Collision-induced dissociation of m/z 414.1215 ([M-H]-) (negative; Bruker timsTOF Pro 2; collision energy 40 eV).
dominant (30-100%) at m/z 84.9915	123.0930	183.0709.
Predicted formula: C17H20F3N5O2S
Which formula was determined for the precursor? C17H19F3N5O2S-
Main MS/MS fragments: 183.0709 C7H11N4S-, 84.9915 CF3O-
Annotation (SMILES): O=C(CSc1nnnn1C1CCCCC1)NCc1ccccc1OC(F)(F)F
